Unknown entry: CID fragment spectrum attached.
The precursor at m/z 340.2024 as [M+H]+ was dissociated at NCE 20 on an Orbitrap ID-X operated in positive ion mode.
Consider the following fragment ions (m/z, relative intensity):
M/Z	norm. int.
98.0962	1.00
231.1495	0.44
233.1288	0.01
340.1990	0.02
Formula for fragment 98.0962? C6H12N+. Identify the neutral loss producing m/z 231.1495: C6H7NO. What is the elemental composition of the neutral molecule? C20H25N3O2. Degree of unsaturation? 10. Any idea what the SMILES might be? C1CN(C(=O)NCc2ccccc2)CCC1COc1ncccc1C.
